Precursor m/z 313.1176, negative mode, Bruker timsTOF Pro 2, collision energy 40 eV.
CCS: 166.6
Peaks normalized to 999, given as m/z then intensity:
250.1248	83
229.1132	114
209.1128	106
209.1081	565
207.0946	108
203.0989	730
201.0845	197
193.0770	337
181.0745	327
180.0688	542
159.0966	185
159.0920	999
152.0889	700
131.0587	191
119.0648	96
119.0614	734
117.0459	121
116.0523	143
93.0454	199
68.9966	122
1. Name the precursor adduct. [M-H]-
2. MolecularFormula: C15H17F3N2O2
3. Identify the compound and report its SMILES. O=C(O)c1cccnc1N1CCC(C(F)(F)F)C2(CCC2)C1
4. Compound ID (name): 2-[9-(trifluoromethyl)-6-azaspiro[3.5]nonan-6-yl]pyridine-3-carboxylic acid
